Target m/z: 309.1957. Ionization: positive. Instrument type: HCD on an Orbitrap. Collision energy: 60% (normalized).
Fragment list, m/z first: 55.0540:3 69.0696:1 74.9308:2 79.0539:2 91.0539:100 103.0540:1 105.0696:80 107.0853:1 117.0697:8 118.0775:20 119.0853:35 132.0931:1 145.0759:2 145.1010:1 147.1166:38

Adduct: [M+H]+
Formula: C20H24N2O
Smiles: CCC(C)c1ccc(Cn2c(C(C)O)nc3ccccc32)cc1
